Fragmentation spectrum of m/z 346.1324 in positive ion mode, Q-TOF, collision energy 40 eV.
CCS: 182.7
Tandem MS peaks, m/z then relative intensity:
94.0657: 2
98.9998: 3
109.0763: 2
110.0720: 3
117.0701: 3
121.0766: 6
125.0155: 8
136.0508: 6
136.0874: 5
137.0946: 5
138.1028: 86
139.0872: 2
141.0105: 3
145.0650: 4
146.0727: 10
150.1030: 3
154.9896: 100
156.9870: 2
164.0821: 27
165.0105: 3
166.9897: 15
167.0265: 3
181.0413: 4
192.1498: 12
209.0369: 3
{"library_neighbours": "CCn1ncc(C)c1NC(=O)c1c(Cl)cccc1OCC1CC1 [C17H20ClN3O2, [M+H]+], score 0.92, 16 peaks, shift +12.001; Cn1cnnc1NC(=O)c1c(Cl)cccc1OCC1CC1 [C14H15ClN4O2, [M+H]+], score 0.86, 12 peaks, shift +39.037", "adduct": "[M+H]+", "candidate_formulas": "C18H20ClN3O2 (+2.1 ppm), C16H16FN5O3 (+4.1 ppm), C10H25Cl2N7S (-5.2 ppm), C8H15F4N9O2 (-9.7 ppm); 67 CHNOPSFCl formulas within 10 ppm", "formula": "C18H20ClN3O2", "groups": "amide, benzene ring, pyrazole, aryl chloride", "smiles": "Cn1nc2c(c1NC(=O)c1c(Cl)cccc1OCC1CC1)CCC2"}
